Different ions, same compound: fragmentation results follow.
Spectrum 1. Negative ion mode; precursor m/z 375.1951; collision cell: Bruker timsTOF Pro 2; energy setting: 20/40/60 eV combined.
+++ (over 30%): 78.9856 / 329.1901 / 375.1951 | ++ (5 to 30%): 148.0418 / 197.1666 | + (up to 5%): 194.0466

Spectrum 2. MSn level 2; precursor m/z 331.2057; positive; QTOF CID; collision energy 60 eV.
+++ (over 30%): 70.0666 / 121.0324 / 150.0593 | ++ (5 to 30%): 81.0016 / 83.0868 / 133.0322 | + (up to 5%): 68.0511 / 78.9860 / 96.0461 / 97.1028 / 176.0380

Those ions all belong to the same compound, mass 330.1969 from 375.1951 as [M+HCOO]-, 330.1984 from 331.2057 as [M+H]+.
formula: C16H30N2O3S
fragments: from the [M+H]+ precursor, 150.0593 C5H12NO2S+, 121.0324 C4H9O2S+, 83.0868 C6H11+, 81.0016 CH5O2S+, 70.0666 C4H8N+
name: N-(4,4-diethylcyclohexyl)-3-methanesulfonylpyrrolidine-1-carboxamide
smiles: CCC1(CC)CCC(NC(=O)N2CCC(S(C)(=O)=O)C2)CC1
